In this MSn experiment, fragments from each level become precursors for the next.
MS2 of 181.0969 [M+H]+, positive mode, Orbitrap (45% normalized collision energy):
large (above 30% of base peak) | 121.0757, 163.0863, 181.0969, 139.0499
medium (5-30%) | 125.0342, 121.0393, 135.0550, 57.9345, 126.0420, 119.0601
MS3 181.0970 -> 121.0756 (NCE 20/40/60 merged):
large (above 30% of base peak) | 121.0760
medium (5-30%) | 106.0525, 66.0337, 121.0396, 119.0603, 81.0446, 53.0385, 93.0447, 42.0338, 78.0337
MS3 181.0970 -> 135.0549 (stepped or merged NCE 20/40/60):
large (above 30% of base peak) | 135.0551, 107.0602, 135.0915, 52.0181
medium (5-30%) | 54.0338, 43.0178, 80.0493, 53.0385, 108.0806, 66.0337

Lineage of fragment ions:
C9H13N2O2+ -(C2H4O2)-> C7H9N2+
C9H13N2O2+ -(C2H6O)-> C7H7N2O+
FORMULA: C9H12N2O2
SMILES: CC1CCCc2ncc(C(=O)O)n21
